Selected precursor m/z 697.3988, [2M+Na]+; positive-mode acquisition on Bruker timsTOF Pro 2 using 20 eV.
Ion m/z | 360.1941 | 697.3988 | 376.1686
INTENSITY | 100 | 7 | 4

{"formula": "C22H27NO2", "fragments": "360.1941 C22H27NNaO2+"}
